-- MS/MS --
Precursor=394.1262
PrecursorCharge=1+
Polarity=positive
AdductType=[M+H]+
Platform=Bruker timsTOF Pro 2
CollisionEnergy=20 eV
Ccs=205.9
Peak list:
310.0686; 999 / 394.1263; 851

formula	C18H23N3O3S2
fragments	310.0686 C13H16N3O2S2+
smiles	c1cc(S(=O)(=O)N2CCCC2)ccc1-c1csc(NC(=O)CCCC)n1
name	N-{4-[4-(pyrrolidine-1-sulfonyl)phenyl]-1,3-thiazol-2-yl}pentanamide
